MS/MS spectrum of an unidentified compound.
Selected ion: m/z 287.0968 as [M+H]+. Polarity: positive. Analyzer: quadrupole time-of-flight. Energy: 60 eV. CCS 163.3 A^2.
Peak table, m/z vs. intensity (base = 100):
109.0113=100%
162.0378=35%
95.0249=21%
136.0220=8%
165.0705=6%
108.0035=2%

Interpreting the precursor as [M+H]+ gives M = 287.0968 - 1.0073, i.e. 286.0895 Da.
Formula: C14H14N4OS, +2.4 ppm, RDBE 10 (one of 37 candidates at 10 ppm).
My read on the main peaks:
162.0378 C9H8NS+, loss of C5H7N3O
136.0220 C7H6NS+, loss of C7H9N3O
95.0249 C4H3N2O+, loss of C10H12N2S
Pieces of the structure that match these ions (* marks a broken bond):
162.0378 *C(C)c1nc2ccccc2s1
136.0220 *c1nc2ccccc2s1
95.0249 *C(=O)c1cc[nH]n1
Pretty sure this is N-[1-(1,3-benzothiazol-2-yl)ethyl]-N-methyl-1H-pyrazole-3-carboxamide, C14H14N4OS, SMILES CC(c1nc2ccccc2s1)N(C)C(=O)c1cc[nH]n1.
Chiral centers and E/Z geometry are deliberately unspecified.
